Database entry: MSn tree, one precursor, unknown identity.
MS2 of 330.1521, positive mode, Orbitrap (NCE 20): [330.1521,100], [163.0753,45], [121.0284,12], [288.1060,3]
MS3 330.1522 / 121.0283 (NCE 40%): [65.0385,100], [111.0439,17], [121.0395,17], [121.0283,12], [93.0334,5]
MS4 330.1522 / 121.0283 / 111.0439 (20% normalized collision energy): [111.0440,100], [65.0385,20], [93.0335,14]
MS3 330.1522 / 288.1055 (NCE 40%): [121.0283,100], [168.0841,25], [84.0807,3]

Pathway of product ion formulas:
C19H24NO2S+, minus C12H19NS gives C7H5O2+
C19H24NO2S+, minus C3H6 gives C16H18NO2S+
Determine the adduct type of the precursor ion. [M+H]+. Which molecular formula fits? C19H23NO2S. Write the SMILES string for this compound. CC(C)Oc1ccc(C(=O)N2CCC(c3ccsc3)CC2)cc1.
